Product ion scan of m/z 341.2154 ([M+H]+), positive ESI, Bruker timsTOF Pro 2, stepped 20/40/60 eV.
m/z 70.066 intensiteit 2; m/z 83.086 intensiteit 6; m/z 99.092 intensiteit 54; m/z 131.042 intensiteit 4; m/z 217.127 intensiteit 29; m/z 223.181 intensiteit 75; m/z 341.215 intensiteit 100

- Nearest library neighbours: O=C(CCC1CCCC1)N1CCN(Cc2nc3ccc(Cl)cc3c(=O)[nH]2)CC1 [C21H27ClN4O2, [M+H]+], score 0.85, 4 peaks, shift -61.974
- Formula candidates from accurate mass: C19H30ClFN2 (-0.1 ppm), C14H27F3N4O2 (-1.4 ppm), C17H26F2N4O (+1.9 ppm); 27 CHNOPSFCl formulas within 10 ppm
- What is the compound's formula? C17H26F2N4O
- Ion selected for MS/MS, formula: C17H27F2N4O+
- Rings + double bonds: 6
- Name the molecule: 3-cyclopropyl-1-(4-{[1-(difluoromethyl)-1H-imidazol-2-yl]methyl}piperazin-1-yl)-3-methylbutan-1-one
- Identify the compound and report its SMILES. CC(C)(CC(=O)N1CCN(Cc2nccn2C(F)F)CC1)C1CC1
